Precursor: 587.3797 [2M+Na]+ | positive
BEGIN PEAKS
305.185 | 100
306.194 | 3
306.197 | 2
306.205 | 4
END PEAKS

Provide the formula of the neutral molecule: C15H26N2O3. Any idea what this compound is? N-{2-[(2-methylcyclohexyl)oxy]ethyl}-6-oxopiperidine-3-carboxamide. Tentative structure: CC1CCCCC1OCCNC(=O)C1CCC(=O)NC1. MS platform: Bruker timsTOF Pro 2. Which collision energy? 40 eV. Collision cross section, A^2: 243.7.
